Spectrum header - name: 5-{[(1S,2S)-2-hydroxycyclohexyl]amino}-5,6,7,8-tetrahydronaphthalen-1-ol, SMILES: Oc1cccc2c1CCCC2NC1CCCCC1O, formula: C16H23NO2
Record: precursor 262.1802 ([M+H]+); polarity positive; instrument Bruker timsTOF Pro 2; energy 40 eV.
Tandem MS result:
81.071 3
91.055 12
98.097 5
107.050 17
119.087 16
129.071 3
131.050 2
132.058 11
147.081 100
Ion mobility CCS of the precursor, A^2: 163.2
